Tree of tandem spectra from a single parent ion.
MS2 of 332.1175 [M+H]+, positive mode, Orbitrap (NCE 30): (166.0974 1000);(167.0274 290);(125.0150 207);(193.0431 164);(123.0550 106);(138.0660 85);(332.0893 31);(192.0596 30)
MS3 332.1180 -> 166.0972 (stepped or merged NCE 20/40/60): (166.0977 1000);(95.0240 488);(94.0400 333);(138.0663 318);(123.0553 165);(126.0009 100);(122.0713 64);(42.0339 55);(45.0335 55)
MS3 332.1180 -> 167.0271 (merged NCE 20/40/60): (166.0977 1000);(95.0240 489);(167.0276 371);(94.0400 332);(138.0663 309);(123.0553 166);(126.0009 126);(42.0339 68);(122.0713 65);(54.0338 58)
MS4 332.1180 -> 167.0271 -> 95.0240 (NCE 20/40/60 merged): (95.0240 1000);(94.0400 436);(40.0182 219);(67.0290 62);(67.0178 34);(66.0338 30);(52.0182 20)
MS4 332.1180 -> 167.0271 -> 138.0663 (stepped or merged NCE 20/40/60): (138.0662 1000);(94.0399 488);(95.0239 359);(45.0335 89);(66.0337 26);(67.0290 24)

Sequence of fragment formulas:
C15H18N5O2S+ -(C7H6N2OS)-> C8H12N3O+
C15H18N5O2S+ -(C8H11N3O)-> C7H7N2OS+ -(C3H4S)-> C4H3N2O+
formula	C15H17N5O2S
smiles	CCn1nccc1C(=O)NCCn1c(C)nc2sccc2c1=O
